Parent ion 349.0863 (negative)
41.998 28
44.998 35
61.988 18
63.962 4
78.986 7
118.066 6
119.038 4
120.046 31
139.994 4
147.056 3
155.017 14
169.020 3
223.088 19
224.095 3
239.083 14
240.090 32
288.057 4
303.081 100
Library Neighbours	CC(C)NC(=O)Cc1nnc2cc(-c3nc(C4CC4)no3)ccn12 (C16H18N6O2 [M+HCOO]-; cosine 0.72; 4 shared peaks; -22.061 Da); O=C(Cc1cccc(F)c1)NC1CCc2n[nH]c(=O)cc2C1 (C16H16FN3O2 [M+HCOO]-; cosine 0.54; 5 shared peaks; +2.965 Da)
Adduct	[M+HCOO]-
Neutral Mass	304.0882
Candidate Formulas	C15H16N2O3S (-0.2 ppm), C14H18ClFO4 (+1.1 ppm), C8H16N8OS2 (-2.5 ppm), C17H17ClO3 (+4.9 ppm); 31 CHNOPSFCl formulas within 5 ppm
Formula	C15H16N2O3S
Fragments	303.081 C15H15N2O3S-; 120.046 C7H6NO-; 41.998 CNO-
Neutral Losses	CH2O2 (formic acid from the adduct) to 303.081
Diagnostic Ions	41.998 = cyanate
Smiles	CS(=O)(=O)c1ccc(NCc2ccc(C(N)=O)cc2)cc1
Instrument	Orbitrap ID-X, MSn scans merged into one pseudo-MS2
Collision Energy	stepped or merged NCE 15/20/40/60
